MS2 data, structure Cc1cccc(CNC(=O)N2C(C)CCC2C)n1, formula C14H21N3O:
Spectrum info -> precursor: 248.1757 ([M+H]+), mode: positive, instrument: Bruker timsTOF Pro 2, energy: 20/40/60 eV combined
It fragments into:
149.072:1.000 C8H9N2O+ | 106.066:0.414 C7H8N+ | 100.113:0.165 C6H14N+ | 126.092:0.093 C7H12NO+ | 77.039:0.074 C6H5+ | 79.055:0.072 C6H7+ | 83.086:0.051 C6H11+ | 248.176:0.048 C14H22N3O+
CCS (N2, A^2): 158.6
